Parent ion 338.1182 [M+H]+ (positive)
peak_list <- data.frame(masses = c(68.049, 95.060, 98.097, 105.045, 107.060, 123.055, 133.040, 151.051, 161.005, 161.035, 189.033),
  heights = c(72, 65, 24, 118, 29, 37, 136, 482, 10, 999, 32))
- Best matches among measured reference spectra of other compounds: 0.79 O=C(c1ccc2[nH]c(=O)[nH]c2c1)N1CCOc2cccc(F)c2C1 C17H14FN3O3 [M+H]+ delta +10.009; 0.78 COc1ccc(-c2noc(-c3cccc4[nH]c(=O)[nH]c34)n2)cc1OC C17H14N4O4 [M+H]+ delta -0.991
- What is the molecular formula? C15H19N3O4S
- Major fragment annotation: 161.035 C8H5N2O2+, 133.040 C7H5N2O+, 105.045 C6H5N2+, 68.049 C4H6N+
- Molecular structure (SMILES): CS(=O)(=O)C1CCCN(C(=O)c2ccc3[nH]c(=O)[nH]c3c2)CC1
- Instrument: Orbitrap ID-X
- Which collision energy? NCE 60
